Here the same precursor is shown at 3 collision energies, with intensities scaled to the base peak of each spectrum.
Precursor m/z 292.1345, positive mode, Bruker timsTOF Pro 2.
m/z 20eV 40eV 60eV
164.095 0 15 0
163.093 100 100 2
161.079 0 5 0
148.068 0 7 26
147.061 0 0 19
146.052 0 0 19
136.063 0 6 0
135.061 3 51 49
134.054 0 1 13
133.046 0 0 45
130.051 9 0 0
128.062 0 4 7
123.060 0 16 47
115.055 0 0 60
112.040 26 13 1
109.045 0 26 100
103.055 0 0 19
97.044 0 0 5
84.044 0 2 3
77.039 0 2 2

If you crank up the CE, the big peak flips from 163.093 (C11H12F+) to 109.045 (C7H6F+).
ADDUCT	[M+H]+
FRAGMENTS	163.093 C11H12F+; 148.068 C10H9F+; 147.061 C10H8F+; 146.052 C10H7F+; 135.061 C9H8F+; 134.054 C9H7F+; 133.046 C9H6F+; 123.060 C8H8F+
FORMULA	C16H18FNO3
SMILES	C(=O)(NC1c2cccc(F)c2CCC1C)C1CC1C(=O)O
